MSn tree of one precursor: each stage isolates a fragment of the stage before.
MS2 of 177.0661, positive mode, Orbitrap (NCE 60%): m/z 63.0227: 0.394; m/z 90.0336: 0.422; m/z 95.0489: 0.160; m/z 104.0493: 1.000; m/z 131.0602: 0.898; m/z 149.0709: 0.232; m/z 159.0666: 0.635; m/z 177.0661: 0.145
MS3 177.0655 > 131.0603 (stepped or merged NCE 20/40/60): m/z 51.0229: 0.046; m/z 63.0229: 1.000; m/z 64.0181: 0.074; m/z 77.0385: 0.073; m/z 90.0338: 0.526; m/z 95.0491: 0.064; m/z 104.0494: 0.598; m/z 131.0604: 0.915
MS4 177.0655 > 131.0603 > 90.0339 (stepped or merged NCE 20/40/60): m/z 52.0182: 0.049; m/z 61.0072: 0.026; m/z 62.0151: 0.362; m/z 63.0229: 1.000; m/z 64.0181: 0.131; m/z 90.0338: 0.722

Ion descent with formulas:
C9H9N2O2+ -(CH2O2)-> C8H7N2+ -(C2H3N)-> C6H4N+
{"adduct": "[M+H]+", "formula": "C9H8N2O2", "smiles": "Cc1nc2c(C(=O)O)cccc2[nH]1"}
